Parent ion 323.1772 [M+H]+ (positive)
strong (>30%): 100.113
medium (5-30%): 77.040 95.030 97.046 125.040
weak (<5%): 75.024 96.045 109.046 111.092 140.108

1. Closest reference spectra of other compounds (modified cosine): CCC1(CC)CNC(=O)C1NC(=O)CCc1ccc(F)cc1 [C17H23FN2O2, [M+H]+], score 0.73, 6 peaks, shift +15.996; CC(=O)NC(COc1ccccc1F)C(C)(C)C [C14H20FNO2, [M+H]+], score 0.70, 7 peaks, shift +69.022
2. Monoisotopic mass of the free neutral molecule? 322.1693
3. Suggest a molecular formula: C17H23FN2O3
4. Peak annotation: 125.040 C7H6FO+, 111.092 C6H11N2+, 100.113 C6H14N+, 97.046 C6H6F+, 95.030 C6H4F+
5. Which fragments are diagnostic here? 109.046 = fluorobenzyl
6. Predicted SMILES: CCC1(CC)CNC(=O)C1NC(=O)CCOc1ccccc1F
7. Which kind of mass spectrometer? Bruker timsTOF Pro 2
8. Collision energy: 60 eV
9. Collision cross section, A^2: 171.0
